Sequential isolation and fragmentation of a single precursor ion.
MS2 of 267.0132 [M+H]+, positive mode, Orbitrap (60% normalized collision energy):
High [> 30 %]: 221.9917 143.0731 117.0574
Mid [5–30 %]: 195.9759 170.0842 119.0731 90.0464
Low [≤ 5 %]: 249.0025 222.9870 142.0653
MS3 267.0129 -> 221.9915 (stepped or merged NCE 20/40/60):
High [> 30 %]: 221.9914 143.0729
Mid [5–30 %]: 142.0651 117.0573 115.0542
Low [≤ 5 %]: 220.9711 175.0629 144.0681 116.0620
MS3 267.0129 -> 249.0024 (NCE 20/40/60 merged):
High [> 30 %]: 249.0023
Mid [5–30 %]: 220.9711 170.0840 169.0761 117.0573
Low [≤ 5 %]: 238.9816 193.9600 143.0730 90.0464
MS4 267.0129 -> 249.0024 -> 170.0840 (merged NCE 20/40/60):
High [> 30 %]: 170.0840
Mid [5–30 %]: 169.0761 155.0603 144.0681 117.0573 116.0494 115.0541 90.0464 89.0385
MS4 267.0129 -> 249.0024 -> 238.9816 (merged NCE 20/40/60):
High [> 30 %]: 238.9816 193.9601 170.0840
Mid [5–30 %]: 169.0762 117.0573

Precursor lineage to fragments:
C11H12BrN2O+ -(CH3NO)-> C10H9BrN+
C11H12BrN2O+ -(H2O)-> C11H10BrN2+ -(Br)-> C11H10N2+
formula: C11H11BrN2O
smiles: CC1=NC(C)C(=O)Nc2cc(Br)ccc21
